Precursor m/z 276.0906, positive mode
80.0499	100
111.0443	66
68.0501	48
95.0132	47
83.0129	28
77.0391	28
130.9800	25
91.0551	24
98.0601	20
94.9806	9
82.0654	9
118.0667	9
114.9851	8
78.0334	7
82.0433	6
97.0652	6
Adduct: [M+H]+. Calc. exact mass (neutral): 275.0827. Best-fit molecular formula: C11H17NO5S. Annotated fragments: 111.0443 C6H7O2+; 80.0499 C5H6N+; 68.0501 C4H6N+. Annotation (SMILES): COCC1CC(OC)CN1S(=O)(=O)c1ccco1. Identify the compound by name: (2S,4R)-1-(furan-2-sulfonyl)-4-methoxy-2-(methoxymethyl)pyrrolidine. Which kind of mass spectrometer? Bruker timsTOF Pro 2. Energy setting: 60 eV. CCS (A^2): 149.6.
